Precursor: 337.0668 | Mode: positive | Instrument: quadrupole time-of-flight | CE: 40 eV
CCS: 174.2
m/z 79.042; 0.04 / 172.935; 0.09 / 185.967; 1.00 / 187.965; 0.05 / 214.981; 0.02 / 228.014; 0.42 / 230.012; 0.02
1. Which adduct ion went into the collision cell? [M+H]+
2. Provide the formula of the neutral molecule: C14H17BrN4O
3. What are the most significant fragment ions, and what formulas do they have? 228.014 C8H11BrN3+, 185.967 C5H5BrN3+, 172.935 C4H2BrN2O+
4. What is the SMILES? Cc1cc(N(C)C(=O)c2nn(C(C)C)cc2Br)ccn1
5. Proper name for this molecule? 4-bromo-N-methyl-N-(2-methylpyridin-4-yl)-1-(propan-2-yl)-1H-pyrazole-3-carboxamide
